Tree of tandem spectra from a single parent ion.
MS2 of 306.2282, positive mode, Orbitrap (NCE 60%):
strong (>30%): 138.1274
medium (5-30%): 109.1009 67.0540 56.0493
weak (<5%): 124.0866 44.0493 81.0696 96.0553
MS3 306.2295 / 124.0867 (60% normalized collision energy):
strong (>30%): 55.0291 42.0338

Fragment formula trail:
C16H28N5O+, minus C10H18N2O gives C6H10N3+
adduct	[M+H]+
formula	C16H27N5O
smiles	CCn1nc(C)c(CNC(=O)C2NCCC3CCCCC32)n1
